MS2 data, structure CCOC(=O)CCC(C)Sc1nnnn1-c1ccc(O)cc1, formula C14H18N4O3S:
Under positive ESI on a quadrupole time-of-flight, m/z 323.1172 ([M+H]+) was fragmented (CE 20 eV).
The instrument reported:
INTENSE (30-100%)	101.060 [C5H9O2+] / 129.092 [C7H13O2+]
MODERATE (5-30%)	83.049 [C5H7O+] / 167.028 / 323.118 [C14H19N4O3S+]
FAINT (0-5%)	115.022 [C5H7OS+] / 161.066 / 195.034 [C7H7N4OS+] / 277.075 [C12H13N4O2S+]
Ion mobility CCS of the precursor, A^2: 175.9
